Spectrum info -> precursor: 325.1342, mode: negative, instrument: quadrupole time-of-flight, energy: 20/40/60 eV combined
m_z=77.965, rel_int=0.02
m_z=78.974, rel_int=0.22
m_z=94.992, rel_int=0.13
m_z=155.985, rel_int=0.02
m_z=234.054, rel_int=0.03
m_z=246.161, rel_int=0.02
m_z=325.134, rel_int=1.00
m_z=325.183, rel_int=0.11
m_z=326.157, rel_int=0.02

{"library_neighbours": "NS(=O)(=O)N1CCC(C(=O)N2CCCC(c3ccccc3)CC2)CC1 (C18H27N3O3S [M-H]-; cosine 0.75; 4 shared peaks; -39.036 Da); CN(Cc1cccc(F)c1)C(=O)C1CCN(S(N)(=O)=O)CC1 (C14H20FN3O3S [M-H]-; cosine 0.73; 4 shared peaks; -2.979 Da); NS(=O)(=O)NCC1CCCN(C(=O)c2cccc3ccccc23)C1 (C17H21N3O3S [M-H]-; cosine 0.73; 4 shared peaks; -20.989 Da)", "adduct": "[M-H]-", "formula": "C14H22N4O3S", "fragments": "94.992 H3N2O2S-, 78.974 HNO2S-", "smiles": "CC(c1ccccn1)N(C)C(=O)C1CCN(S(N)(=O)=O)CC1", "name": "N-methyl-N-[1-(pyridin-2-yl)ethyl]-1-sulfamoylpiperidine-4-carboxamide"}
